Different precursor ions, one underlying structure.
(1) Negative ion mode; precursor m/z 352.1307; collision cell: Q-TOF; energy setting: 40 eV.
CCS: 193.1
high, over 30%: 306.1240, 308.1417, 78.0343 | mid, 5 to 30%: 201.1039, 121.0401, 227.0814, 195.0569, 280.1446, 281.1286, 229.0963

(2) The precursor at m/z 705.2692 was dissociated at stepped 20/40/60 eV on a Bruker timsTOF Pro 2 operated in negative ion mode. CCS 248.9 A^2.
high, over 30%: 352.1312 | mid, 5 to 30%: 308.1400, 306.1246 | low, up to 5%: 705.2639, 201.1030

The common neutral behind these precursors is 353.1380 from 352.1307 as [M-H]-; 353.1382 from 705.2692 as [2M-H]-.
1. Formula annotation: C19H19N3O4
2. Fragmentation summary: from the [M-H]- precursor, 308.1417 C18H18N3O2-, 306.1240 C18H16N3O2-, 201.1039 C12H13N2O-, 121.0401 C6H5N2O-, 78.0343 C5H4N-
3. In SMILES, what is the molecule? O=C(Nc1cccc(C(=O)N2CCCCC2C(=O)O)c1)c1cccnc1
